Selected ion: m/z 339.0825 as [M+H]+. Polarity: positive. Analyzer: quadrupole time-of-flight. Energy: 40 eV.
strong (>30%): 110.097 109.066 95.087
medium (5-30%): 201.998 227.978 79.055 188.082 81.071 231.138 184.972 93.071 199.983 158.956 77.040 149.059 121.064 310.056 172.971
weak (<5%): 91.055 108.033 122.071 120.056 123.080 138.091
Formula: C14H19BrN4O
Smiles: O=C(C1NCC12CCCC2)N1CCn2ncc(Br)c2C1
